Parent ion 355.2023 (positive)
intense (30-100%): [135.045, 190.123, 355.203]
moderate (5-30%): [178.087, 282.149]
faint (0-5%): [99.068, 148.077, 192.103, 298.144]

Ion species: [M+H]+. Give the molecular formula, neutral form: C21H26N2O3. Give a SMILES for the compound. CN(CC1OCCN(C)C1c1ccccc1)C(=O)c1cccc(CO)c1. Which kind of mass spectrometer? Bruker timsTOF Pro 2. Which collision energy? 20 eV. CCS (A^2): 190.5.
